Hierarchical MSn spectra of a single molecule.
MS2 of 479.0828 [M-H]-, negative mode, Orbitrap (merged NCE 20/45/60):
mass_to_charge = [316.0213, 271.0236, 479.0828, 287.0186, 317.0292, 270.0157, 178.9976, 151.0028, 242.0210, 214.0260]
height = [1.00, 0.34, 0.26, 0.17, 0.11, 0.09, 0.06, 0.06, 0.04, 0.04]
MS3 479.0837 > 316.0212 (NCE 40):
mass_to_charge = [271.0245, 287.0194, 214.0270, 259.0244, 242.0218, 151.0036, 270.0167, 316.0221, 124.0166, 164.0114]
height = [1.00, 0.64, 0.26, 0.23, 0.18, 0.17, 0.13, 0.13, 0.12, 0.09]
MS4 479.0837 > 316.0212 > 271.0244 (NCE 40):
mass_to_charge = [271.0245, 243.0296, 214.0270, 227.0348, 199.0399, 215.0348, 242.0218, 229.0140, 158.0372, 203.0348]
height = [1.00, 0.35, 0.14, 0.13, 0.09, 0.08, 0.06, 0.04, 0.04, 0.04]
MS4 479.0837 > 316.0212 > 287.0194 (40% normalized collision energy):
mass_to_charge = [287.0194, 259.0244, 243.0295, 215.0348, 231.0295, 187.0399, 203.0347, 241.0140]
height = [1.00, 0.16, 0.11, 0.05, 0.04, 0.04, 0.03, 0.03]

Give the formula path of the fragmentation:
C21H19O13- -(C6H11O5)-> C15H8O8- -(CHO2)-> C14H7O6-
C21H19O13- -(C6H11O5)-> C15H8O8- -(CHO)-> C14H7O7-
FORMULA	C21H20O13
SMILES	Oc1cc(-c2oc3cc(O)cc(O)c3c(=O)c2OC2OC(CO)C(O)C(O)C2O)cc(O)c1O
NAME	myricetin-3-O-hexoside
REPORTED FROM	Betula pubescens, Betula pendula, Vitis vinifera and 58 more
